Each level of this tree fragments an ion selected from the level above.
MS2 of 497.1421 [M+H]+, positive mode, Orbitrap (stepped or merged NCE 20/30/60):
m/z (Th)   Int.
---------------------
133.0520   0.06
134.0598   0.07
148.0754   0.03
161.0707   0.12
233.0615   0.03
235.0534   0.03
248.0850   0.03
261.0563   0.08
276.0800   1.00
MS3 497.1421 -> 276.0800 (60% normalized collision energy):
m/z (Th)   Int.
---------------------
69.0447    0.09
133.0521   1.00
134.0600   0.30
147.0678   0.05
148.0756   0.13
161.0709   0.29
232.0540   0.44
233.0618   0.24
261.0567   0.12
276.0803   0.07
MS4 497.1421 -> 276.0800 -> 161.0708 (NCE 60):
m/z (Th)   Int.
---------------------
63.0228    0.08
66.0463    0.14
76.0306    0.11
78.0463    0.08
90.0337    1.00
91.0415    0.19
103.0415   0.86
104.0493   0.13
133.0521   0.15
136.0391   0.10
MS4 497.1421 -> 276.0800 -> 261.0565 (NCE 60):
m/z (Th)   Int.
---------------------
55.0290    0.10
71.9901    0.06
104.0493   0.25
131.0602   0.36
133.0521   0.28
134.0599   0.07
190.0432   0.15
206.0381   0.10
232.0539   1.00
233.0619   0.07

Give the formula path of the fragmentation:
C23H25N6O3S2+ -(C10H11N3OS)-> C13H14N3O2S+ -(CH3)-> C12H11N3O2S+
{"formula": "C23H24N6O3S2", "smiles": "COc1ccc(-c2nnc(SCC(=O)CSc3nnc(-c4ccc(OC)cc4)n3C)n2C)cc1"}
